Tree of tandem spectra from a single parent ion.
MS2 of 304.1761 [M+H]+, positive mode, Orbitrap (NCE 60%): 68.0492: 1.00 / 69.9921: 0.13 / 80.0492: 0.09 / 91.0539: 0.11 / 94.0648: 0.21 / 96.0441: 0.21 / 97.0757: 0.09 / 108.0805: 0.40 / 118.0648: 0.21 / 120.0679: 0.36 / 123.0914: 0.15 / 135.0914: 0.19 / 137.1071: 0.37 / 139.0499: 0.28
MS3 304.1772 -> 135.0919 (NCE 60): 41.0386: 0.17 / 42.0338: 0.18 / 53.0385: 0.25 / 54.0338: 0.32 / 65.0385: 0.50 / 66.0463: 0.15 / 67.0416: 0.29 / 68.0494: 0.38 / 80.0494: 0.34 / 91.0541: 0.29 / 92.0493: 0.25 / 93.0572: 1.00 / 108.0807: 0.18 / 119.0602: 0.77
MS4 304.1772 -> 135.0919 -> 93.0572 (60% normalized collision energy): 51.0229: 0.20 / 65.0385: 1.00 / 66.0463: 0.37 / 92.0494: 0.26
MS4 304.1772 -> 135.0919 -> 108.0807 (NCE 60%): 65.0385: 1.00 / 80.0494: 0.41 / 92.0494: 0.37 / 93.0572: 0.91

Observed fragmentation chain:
C15H22N5O2+ -(C7H11N3O2)-> C8H11N2+ -(C2H4N)-> C6H7N+
C15H22N5O2+ -(C7H11N3O2)-> C8H11N2+ -(CHN)-> C7H10N+
Which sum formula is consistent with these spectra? C15H21N5O2. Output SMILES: Cc1oc(NC(=O)N(C)Cc2cnc(C(C)C)nc2)nc1C.
